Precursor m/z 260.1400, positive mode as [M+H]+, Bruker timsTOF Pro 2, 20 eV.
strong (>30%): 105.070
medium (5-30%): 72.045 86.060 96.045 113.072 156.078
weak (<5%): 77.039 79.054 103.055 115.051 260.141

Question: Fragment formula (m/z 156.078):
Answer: C6H10N3O2+
Question: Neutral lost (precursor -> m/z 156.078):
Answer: C8H8
Question: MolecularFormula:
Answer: C14H17N3O2
Question: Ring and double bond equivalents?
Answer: 8
Question: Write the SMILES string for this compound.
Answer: Cc1noc(C)c1NC(=O)NC(C)c1ccccc1
